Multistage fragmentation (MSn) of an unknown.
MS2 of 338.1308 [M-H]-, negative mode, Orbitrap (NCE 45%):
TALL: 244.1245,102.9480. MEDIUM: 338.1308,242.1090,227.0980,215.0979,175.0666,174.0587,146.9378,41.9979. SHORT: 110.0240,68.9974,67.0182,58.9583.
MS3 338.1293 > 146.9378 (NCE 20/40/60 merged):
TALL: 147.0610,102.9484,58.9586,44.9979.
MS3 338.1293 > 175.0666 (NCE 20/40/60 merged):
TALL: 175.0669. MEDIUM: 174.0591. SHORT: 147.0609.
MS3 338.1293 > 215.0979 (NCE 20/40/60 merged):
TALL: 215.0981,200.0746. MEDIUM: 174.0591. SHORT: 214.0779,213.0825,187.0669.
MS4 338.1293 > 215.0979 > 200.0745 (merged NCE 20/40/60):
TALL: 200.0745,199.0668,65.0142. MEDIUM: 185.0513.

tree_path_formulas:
C19H17FN3O2- -(C9H9NO2)-> C10H8FN2-
C19H17FN3O2- -(C6H5NO2)-> C13H12FN2- -(CH3)-> C12H9FN2-
Neutral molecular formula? C19H18FN3O2. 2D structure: O=C(c1ccoc1)N1CCCC(c2cc(-c3ccc(F)cc3)n[nH]2)C1. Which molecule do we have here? 3-[3-(4-FLUOROPHENYL)-1H-PYRAZOL-5-YL]-1-(FURAN-3-CARBONYL)PIPERIDINE.
